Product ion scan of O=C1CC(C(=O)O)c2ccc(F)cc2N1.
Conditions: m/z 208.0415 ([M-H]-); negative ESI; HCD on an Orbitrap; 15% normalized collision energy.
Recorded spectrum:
208.0412 5 C10H7FNO3-
178.0308 9 C9H5FNO2-
164.0515 100 C9H7FNO-
162.0359 77 C9H5FNO-
152.0516 2 C8H7FNO-
150.0360 13 C8H5FNO-
146.0411 15 C9H5FN-
134.0412 3 C8H5FN-
